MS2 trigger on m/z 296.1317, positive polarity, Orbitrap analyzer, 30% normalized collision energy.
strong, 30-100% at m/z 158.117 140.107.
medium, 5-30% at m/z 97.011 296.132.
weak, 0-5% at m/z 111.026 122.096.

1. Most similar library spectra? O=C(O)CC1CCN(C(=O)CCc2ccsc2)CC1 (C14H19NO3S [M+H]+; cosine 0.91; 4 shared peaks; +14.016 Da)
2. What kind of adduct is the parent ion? [M+H]+
3. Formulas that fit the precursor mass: C15H21NO3S (+0.7 ppm), C13H23F2NS2 (+1.4 ppm), C8H21N7OS2 (-1.6 ppm), C16H14FN5 (+3.7 ppm), C9H22N5O2PS (+4.2 ppm); 11 CHNOPSFCl formulas within 5 ppm
4. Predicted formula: C15H21NO3S
5. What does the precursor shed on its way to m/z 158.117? C7H6OS
6. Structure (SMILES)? O=C(O)CCC1CCN(C(=O)CCc2cccs2)CC1
